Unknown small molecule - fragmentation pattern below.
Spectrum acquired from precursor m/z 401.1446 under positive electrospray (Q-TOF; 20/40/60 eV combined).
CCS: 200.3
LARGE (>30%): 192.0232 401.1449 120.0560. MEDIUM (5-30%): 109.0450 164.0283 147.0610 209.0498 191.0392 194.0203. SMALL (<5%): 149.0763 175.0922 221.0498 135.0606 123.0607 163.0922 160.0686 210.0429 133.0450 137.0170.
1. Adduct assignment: [M+H]+
2. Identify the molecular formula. C20H21FN4O2S
3. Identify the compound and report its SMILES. O1CCC(CNC(=O)c2csc(-c3cnn(C)c3)n2)(c2cccc(F)c2)CC1
